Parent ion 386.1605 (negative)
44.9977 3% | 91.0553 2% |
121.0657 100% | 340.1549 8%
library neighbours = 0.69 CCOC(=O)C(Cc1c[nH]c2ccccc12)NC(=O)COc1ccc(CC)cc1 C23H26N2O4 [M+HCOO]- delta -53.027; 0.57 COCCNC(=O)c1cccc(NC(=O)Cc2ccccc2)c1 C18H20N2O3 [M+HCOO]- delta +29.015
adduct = [M+HCOO]-
candidate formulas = C20H23NO4 (-1.2 ppm), C15H24ClN5O2 (+1.3 ppm), C13H29ClN3O3P (-3.5 ppm), C13H20F5N5 (-4.7 ppm); 22 CHNOPSFCl formulas within 5 ppm
formula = C20H23NO4
fragments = 340.1549 C20H22NO4-, 121.0657 C8H9O-, 44.9977 CHO2-
smiles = COC(=O)c1cccc(NC(=O)CCCOc2ccc(C)cc2C)c1
name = methyl 3-{[4-(2,4-dimethylphenoxy)butanoyl]amino}benzoate
instrument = Orbitrap ID-X, MSn scans merged into one pseudo-MS2
collision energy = merged NCE 15/20/40/60
